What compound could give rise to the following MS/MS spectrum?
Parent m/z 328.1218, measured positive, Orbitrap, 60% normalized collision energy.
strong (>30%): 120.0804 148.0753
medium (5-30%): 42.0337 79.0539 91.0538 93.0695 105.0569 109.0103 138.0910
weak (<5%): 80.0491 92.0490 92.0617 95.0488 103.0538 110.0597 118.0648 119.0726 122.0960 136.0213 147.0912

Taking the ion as [M+H]+, the neutral mass is 328.1218 - 1.0073 = 327.1145 Da.
Of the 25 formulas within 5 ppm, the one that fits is C16H17N5OS (-2.6 ppm, RDBE 11).
Fragment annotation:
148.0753 C9H10NO+, loss of C7H8N4S
120.0804 C8H10N+, loss of C8H8N4OS
105.0569 C7H7N+, loss of C9H11N4OS
103.0538 C8H7+, loss of C8H11N5OS
91.0538 C7H7+, loss of C9H11N5OS
79.0539 C6H7+, loss of C10H11N5OS
42.0337 C2H4N+, loss of C14H14N4OS
Likely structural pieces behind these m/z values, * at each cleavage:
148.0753 *C(=O)c1cccc(N(C)C)c1
120.0804 *c1cccc(N(C)C)c1
79.0539 *c1cccc(*)c1
Answer: C16H17N5OS, CN(C)c1cccc(C(=O)NCc2cn(-c3ccsc3)nn2)c1
